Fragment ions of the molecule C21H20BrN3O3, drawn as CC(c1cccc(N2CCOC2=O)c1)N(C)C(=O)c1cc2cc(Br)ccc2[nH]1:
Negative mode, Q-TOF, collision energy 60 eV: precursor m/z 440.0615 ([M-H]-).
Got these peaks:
78.918 <100>
192.953 <46>
193.961 <55>
250.983 <6>
Collision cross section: 193.0
